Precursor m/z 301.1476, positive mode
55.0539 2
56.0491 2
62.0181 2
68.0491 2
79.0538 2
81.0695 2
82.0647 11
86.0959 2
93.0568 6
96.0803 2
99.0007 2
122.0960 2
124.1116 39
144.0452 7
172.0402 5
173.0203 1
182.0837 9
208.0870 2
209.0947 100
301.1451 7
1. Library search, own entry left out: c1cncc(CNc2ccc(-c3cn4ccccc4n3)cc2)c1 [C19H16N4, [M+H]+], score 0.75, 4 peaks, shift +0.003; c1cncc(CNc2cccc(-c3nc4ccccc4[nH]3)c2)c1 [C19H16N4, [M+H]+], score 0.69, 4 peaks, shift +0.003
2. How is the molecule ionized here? [M+H]+
3. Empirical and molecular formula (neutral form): C16H20N4S
4. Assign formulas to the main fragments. 124.1116 C8H14N+; 93.0568 C6H7N+; 82.0647 C5H8N+
5. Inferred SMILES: c1(NC2CC(C)N(C3CC3)C2)nc(-c2ccccc2)ns1
6. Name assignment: N-(1-cyclopropyl-5-methylpyrrolidin-3-yl)-3-phenyl-1,2,4-thiadiazol-5-amine
7. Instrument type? Orbitrap ID-X
8. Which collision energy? NCE 45
